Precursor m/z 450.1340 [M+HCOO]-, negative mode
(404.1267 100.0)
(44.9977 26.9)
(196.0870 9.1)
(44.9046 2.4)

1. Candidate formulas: C13H22F3N3O8 (-0.3 ppm), C14H22Cl2FN9 (-0.3 ppm), C22H20ClN5O (+0.4 ppm), C17H25FNO7P (+1.3 ppm), C18H21FN5O3P (-2.0 ppm); 73 CHNOPSFCl formulas within 5 ppm
2. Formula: C22H20ClN5O
3. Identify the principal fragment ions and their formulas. 404.1267 C22H19ClN5O-
4. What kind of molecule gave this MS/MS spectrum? Organoheterocyclic compounds > Diazinanes > Piperazines
5. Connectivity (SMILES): N#Cc1ccc(Cn2cncc2CN2CCN(c3cccc(Cl)c3)C(=O)C2)cc1
6. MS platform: Orbitrap ID-X
7. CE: NCE 20%
